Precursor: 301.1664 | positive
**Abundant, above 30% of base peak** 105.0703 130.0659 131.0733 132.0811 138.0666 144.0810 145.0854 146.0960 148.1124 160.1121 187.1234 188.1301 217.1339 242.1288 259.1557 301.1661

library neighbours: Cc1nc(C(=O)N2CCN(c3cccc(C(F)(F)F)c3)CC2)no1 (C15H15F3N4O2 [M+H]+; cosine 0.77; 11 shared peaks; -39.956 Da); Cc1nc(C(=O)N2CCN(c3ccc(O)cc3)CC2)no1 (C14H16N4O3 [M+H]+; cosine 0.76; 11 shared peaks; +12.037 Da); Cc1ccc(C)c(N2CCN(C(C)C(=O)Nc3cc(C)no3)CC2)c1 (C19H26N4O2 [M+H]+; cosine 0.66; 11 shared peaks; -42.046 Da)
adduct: [M+H]+
candidate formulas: C9H20N10S (-0.6 ppm), C16H20N4O2 (+1.7 ppm), C14H25N2O3P (-3.9 ppm), C11H26FN2O4P (-7.7 ppm); 26 CHNOPSFCl formulas within 10 ppm
formula: C16H20N4O2
precursor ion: C16H21N4O2+
fragments: 259.1557 C14H19N4O+; 217.1339 C13H17N2O+; 188.1301 C12H16N2+; 187.1234 C12H15N2+; 132.0811 C9H10N+
rdbe: 9
groups: amide; aniline nitrogen; benzene ring; piperazine
smiles: Cc1ccc(C)c(N2CCN(C(=O)c3noc(C)n3)CC2)c1
instrument: Bruker timsTOF Pro 2
collision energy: 20/40/60 eV combined
ccs: 175.8
